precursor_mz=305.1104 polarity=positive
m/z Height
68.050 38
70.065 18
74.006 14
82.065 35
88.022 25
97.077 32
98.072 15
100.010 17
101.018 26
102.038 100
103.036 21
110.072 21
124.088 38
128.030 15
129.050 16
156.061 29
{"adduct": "[M+H]+", "candidate_formulas": "C11H20N4O2S2 (+1.2 ppm), C8H21FN4O3S2 (-2.6 ppm), C9H20O11 (+8.4 ppm); 47 CHNOPSFCl formulas within 10 ppm", "formula": "C11H20N4O2S2", "fragments": "102.038 C4H8NS+; 101.018 C3H5N2S+; 97.077 C5H9N2+; 82.065 C5H8N+; 68.050 C4H6N+", "smiles": "CCCc1nsc(N2CCCN(S(C)(=O)=O)CC2)n1", "instrument": "Bruker timsTOF Pro 2", "collision_energy": "60 eV", "ccs": "160.6"}
